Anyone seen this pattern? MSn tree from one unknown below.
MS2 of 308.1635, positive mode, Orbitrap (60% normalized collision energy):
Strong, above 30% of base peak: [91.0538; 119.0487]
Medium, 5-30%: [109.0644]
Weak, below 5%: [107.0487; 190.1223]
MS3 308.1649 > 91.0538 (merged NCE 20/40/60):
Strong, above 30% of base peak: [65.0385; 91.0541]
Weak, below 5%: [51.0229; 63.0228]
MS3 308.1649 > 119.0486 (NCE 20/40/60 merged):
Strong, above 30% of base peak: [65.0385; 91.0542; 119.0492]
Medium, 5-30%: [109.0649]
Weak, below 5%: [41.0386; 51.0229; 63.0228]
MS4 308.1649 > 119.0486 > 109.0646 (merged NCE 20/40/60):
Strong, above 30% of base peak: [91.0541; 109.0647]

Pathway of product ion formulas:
C20H22NO2+ -(C13H15NO2)-> C7H7+
C20H22NO2+ -(C12H15NO)-> C8H7O+
{"adduct": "[M+H]+", "formula": "C20H21NO2", "smiles": "CC1=CC(C)(C)Nc2ccc(OC(=O)c3cccc(C)c3)cc21", "name": "2,2,4-trimethyl-1,2-dihydro-6-quinolinyl 3-methylbenzoate"}
